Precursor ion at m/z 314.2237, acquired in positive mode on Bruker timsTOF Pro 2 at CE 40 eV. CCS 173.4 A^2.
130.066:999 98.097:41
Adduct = [M+H]+
Candidate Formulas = C16H28FN3O2 (-0.4 ppm), C11H29ClFN7 (+2.3 ppm), C18H32ClNO (-2.6 ppm), C19H27N3O (+3.2 ppm), C13H29F2N3O3 (-4.1 ppm); 11 CHNOPSFCl formulas within 10 ppm
Formula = C19H27N3O
Fragments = 130.066 C9H8N+, 98.097 C6H12N+
Smiles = c1cc(CNC2CCN(CC3CCOC3)CC2)c2cc[nH]c2c1
Name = N-[(1H-indol-4-yl)methyl]-1-[(oxolan-3-yl)methyl]piperidin-4-amine
